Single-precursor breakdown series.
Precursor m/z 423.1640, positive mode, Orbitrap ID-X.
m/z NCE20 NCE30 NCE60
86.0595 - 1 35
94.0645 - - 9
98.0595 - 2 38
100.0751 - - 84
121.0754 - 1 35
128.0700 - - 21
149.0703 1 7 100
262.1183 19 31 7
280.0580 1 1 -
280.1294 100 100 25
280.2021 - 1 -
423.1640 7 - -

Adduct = [M+H]+
Formula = C20H21F3N4O3
Smiles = O=C(Cn1nc(C(=O)N2CCOCC2)cc1C1CC1)Nc1cccc(C(F)(F)F)c1
